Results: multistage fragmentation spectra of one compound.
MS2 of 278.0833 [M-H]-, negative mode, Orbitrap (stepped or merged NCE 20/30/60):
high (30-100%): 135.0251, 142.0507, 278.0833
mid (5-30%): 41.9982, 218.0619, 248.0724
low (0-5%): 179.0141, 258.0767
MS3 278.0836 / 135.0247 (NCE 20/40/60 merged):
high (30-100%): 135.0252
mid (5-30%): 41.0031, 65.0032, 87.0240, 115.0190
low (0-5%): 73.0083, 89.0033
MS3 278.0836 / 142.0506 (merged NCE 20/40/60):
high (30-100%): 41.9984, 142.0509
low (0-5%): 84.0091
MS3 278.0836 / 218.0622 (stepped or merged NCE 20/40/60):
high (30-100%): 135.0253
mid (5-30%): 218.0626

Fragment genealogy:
C14H13FNO4-, minus C6H9NO3 gives C8H4FO-
C14H13FNO4-, minus C8H5FO gives C6H8NO3-
C14H13FNO4-, minus C2H4O2 gives C12H9FNO2-
formula: C14H14FNO4
smiles: C(O)C1(NC(=O)c2cc(F)cc3ccoc23)CCOC1
